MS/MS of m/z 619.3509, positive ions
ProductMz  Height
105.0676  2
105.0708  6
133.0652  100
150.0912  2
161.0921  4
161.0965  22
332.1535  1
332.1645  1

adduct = [2M+H]+
formula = C20H23NO2
smiles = CCOc1cccc(C2CC2NC(=O)c2ccc(C)c(C)c2)c1
instrument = Bruker timsTOF Pro 2
collision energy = 60 eV
ccs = 257.7
